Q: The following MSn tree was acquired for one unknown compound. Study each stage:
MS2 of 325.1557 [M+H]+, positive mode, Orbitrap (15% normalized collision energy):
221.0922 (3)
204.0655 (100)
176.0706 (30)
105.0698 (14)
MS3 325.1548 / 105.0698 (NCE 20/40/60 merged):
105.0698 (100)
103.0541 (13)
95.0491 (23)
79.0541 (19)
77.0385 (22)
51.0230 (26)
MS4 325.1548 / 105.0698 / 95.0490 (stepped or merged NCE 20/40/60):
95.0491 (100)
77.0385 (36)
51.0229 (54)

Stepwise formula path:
C19H21N2O3+, minus C11H12N2O3 gives C8H9+
formula: C19H20N2O3
smiles: CC(NC(=O)CN1C(=O)CCOc2ccccc21)c1ccccc1
